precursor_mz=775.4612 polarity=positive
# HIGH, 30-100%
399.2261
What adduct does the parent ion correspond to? [2M+Na]+
Best-fit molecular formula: C21H32N2O4
Note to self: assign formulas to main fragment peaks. 399.2261 C21H32N2NaO4+
Instrument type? Bruker timsTOF Pro 2
Which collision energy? 40 eV
CCS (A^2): 275.5
